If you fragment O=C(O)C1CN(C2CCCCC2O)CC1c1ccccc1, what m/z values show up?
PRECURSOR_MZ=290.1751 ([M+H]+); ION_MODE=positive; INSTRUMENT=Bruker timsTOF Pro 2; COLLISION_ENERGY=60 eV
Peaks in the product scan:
ms2 = [(77.0393, 320), (79.0552, 628), (81.0708, 587), (91.0547, 789), (103.0547, 150), (105.0703, 133), (110.0971, 44), (115.0547, 642), (117.0691, 846), (120.0811, 110), (127.0547, 999), (128.0621, 806), (129.0702, 715), (130.0677, 175), (131.0863, 63), (144.0811, 76), (145.0653, 265), (155.0608, 43)]
